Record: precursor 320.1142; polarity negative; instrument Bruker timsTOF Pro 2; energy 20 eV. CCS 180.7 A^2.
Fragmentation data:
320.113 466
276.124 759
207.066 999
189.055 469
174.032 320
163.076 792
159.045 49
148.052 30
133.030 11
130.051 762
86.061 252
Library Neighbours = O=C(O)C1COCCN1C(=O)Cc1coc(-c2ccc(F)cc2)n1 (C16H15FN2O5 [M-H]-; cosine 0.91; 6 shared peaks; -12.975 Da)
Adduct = [M-H]-
Formula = C16H19NO6
Fragments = 276.124 C15H18NO4-, 189.055 C11H9O3-, 174.032 C10H6O3-, 163.076 C10H11O2-, 159.045 C10H7O2-, 148.052 C9H8O2-, 130.051 C5H8NO3-, 86.061 C4H8NO-
Neutral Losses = CO2 (carbon dioxide) to 276.124
Smiles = COc1ccc2c(c1)OCC(C(=O)N1CCOCC1C(=O)O)C2
